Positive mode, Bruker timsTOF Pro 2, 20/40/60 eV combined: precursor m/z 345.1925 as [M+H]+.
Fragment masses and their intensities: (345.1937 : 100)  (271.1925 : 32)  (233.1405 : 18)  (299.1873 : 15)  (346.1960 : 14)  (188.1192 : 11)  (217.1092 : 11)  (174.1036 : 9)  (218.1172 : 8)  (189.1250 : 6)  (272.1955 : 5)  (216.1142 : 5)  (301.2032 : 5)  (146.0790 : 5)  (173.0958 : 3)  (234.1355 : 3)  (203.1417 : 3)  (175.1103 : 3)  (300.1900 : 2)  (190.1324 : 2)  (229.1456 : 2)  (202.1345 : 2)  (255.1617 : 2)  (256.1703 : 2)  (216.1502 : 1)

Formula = C18H24N4O3
Groups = carboxylic acid, amide, pyridine, pyrazole
Smiles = Cc1nn(C)c2nc(C(C)C)cc(C(=O)NC3(C(=O)O)CCCC3)c12
Name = 1-[1,3-dimethyl-6-(propan-2-yl)-1H-pyrazolo[3,4-b]pyridine-4-amido]cyclopentane-1-carboxylic acid
